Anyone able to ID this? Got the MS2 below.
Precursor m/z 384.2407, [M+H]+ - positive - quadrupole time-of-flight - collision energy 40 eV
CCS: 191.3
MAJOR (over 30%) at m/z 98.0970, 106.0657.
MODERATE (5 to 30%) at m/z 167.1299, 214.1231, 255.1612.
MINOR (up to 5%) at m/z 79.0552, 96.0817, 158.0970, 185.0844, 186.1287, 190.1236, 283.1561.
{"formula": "C21H29N5O2", "name": "3-methyl-N-(2-oxo-1-phenyl-2-{4-[(1H-1,2,3-triazol-1-yl)methyl]piperidin-1-yl}ethyl)butanamide", "smiles": "c1cccc(C(NC(=O)CC(C)C)C(=O)N2CCC(Cn3ccnn3)CC2)c1"}
